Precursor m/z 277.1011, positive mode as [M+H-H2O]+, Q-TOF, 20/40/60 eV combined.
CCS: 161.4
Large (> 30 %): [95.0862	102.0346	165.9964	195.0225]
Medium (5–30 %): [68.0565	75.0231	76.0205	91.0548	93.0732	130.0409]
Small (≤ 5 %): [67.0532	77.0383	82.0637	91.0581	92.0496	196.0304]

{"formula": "C14H18N2O3S", "groups": "alcohol; nitrile; sulfonamide; benzene ring", "name": "4-cyano-N-[(3-hydroxycyclohexyl)methyl]benzene-1-sulfonamide", "smiles": "N#Cc1ccc(S(=O)(=O)NCC2CCCC(O)C2)cc1"}
